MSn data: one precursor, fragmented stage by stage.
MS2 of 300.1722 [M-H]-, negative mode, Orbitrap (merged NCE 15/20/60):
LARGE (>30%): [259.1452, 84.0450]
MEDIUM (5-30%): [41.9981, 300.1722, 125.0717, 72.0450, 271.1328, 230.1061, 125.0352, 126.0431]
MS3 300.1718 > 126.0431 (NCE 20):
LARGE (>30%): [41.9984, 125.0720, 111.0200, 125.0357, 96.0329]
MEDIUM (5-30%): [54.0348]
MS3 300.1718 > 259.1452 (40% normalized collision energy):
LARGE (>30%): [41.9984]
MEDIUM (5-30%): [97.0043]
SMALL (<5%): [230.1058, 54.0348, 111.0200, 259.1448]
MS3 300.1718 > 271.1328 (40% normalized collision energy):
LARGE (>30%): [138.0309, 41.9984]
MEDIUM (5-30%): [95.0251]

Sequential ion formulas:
C17H22N3O2- -(C12H16N)-> C5H6N2O2-
C17H22N3O2- -(C2H3N)-> C15H19N2O2-
C17H22N3O2- -(C2H5)-> C15H17N3O2-
Elemental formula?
C17H23N3O2
Q: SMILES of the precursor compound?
CCc1onc(C)c1NC(=O)NC(C)c1cc(C)cc(C)c1
